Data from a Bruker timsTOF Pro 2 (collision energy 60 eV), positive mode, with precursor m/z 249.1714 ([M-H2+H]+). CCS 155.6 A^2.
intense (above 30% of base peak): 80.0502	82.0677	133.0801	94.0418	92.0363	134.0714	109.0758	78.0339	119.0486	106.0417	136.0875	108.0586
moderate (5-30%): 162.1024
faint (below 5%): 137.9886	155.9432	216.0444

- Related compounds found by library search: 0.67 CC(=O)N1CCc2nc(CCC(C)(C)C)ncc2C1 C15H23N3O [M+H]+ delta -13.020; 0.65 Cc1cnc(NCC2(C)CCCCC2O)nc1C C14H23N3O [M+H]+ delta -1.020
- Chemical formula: C13H22N4O
- What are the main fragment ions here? 134.0714 C7H8N3+, 92.0363 C5H4N2+, 80.0502 C5H6N+
- Identify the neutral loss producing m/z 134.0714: C6H13NO
- Candidate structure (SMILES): CCCN1CCc2c(cnn2C)C1C(=O)N(C)C
